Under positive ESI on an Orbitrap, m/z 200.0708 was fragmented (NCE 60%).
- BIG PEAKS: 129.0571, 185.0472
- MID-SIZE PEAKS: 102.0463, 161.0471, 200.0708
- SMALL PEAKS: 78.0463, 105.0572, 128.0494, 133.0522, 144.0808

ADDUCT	[M+H]+
FORMULA	C12H9NO2
PRECURSOR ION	C12H10NO2+
NAME	Dictamnine
SMILES	COc1c2ccccc2nc2occc12
REPORTED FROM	Dictamnus dasycarpus, Ruta graveolens, among others
